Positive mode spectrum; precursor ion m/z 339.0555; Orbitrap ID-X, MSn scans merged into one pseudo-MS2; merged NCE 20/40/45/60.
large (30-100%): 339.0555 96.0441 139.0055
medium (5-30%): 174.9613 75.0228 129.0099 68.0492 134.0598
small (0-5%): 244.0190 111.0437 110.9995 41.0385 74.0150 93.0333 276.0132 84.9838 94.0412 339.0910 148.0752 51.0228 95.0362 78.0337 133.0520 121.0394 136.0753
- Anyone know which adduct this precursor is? [M+H]+
- Write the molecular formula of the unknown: C15H15ClN2O3S
- Predicted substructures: sulfonamide, benzene ring, pyridine, aryl chloride
- What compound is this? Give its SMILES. O=S(=O)(c1ccccc1Cl)N1CC(COc2cccnc2)C1
